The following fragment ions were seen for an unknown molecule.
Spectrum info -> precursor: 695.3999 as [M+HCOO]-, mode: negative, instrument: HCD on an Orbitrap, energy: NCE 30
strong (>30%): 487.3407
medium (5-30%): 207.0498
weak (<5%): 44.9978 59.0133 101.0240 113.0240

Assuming [M+HCOO]-, what neutral mass results? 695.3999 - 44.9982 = 650.4017 Da.
Neutral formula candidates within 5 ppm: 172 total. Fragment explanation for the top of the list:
C33H50N10O4 +0.1 ppm, 100%
C37H59FO6S +0.1 ppm, 100%
C36H58O10 -2.0 ppm, 100%
Coverage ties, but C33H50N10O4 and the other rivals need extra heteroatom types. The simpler C36H58O10 is right (-2.0 ppm; RDBE 8).
Annotated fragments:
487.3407 C30H47O5-, loss of C7H12O7
207.0498 C7H11O7-, loss of C30H48O5
101.0240 C4H5O3-, loss of C33H54O9
59.0133 C2H3O2-, loss of C35H56O10; acetate or sugar cross-ring ion
The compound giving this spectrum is Arjunglucoside II, C36H58O10, SMILES CC1(C)CCC2(C(=O)OC3OC(CO)C(O)C(O)C3O)CCC3(C)C(=CCC4C5(C)CC(O)C(O)C(C)(CO)C5CCC43C)C2C1.
Classification: Terpene glycosides
